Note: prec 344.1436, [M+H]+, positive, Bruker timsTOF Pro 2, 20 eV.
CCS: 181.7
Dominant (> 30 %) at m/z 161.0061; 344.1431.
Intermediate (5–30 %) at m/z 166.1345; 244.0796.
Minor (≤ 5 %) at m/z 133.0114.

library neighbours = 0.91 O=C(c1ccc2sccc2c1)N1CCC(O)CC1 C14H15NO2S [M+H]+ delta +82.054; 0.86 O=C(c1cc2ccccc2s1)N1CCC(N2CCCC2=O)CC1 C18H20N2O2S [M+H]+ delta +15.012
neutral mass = 343.1354
formula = C18H21N3O2S
precursor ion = C18H22N3O2S+
smiles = O=C(c1ccc2sccc2c1)N1CCC(N2CCCNC2=O)CC1
